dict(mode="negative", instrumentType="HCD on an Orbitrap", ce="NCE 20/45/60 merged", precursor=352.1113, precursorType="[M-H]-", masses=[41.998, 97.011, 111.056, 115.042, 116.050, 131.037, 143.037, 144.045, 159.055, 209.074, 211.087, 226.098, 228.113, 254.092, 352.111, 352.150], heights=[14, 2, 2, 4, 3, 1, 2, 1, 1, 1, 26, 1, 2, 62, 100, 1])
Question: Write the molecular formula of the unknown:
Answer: C19H19N3O2S
Question: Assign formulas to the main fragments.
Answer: 254.092 C14H12N3O2-; 211.087 C13H11N2O-; 41.998 CNO-
Question: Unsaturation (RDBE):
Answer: 12
Question: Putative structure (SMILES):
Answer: O=C(Cc1ccsc1)NC1CCN(C(=O)c2ccc3cc[nH]c3c2)C1
